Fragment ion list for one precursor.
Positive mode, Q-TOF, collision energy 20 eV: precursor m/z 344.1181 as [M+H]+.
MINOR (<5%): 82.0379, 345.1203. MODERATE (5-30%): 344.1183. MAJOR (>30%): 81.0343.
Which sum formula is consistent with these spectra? C16H17N5O2S. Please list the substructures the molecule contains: thioether; furan. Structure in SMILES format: n1ccncc1-c1nnc(SC2CCOCC2)n1Cc1ccco1.
